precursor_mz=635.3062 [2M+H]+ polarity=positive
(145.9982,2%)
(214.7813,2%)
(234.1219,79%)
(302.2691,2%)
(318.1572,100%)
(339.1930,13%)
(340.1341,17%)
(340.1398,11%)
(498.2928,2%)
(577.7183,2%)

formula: C15H19N5O3
fragments: 318.1572 C15H20N5O3+
smiles: COc1ncccc1C(=O)N1CCN(C)C(c2nc(C)no2)C1
instrument: Bruker timsTOF Pro 2
collision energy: 20 eV
ccs: 240.2
